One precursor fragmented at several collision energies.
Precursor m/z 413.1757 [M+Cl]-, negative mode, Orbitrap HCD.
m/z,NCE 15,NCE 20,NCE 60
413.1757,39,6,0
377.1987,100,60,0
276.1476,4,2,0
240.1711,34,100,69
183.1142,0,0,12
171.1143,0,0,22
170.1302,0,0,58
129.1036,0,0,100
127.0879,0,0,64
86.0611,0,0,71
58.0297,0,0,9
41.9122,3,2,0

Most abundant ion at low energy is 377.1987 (C19H26FN4O3-); at high energy it is 129.1036 (C6H13N2O-).
- Exercise: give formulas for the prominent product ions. 377.1987 C19H26FN4O3-; 240.1711 C12H22N3O2-; 183.1142 C9H15N2O2-; 171.1143 C8H15N2O2-; 170.1302 C8H16N3O-; 129.1036 C6H13N2O-; 127.0879 C6H11N2O-; 86.0611 C4H8NO-
- What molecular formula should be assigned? C19H27FN4O3
- SMILES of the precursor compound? CC(C)C(=O)NCCNC(=O)C1CCCN(C(=O)Nc2ccccc2F)C1
